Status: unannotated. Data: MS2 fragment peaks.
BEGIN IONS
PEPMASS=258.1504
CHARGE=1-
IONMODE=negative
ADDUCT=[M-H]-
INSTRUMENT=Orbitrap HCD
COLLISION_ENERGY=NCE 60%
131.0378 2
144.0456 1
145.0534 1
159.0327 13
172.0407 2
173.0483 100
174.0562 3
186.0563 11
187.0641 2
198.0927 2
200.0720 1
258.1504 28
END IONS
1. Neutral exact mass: 259.1572
2. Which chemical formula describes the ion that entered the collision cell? C16H20NO2-
3. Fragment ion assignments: 186.0563 C11H8NO2-, 173.0483 C10H7NO2-, 159.0327 C9H5NO2-
4. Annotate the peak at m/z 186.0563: C11H8NO2-
5. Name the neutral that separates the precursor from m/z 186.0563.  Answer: C5H12
6. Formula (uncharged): C16H21NO2
7. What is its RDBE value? 7
8. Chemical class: Quinolines and derivatives
9. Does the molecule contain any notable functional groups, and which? phenol; benzene ring; pyridine
10. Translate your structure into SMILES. C(CCC)CCCc1[nH]c2ccccc2c(=O)c1O
11. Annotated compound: 2-HEPTYL-3-HYDROXY-4-QUINOLONE
12. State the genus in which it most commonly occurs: Pseudomonas
